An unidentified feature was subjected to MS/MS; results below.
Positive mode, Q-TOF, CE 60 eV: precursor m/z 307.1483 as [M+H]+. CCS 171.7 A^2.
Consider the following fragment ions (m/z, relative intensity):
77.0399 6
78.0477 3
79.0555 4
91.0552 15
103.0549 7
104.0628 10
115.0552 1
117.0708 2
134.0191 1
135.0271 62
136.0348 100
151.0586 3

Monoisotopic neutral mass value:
306.1402
Precursor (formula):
C16H23N2O2S+
Fragment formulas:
136.0348 C8H8S+; 135.0271 C8H7S+; 91.0552 C7H7+
Can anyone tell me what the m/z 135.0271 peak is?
C8H7S+
Name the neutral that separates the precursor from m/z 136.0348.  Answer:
C8H15N2O2
What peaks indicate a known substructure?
91.0552 = benzyl/tropylium, 77.0399 = phenyl
Molecular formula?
C16H22N2O2S
Determine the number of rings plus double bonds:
7
Functional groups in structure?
alcohol, urea, thioether, benzene ring
What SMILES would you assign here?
CSc1ccccc1C(C)NC(=O)NC1C=CC(CO)C1
